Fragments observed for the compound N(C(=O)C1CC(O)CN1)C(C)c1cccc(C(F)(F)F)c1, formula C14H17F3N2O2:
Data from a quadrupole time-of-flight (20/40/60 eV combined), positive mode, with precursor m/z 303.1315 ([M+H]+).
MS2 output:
mz,intensity,formula
68.050,8,C4H6N+
86.061,100,C4H8NO+
131.082,12,C5H11N2O2+
133.046,28,
153.052,16,
173.058,20,C9H8F3+
303.132,52,C14H18F3N2O2+
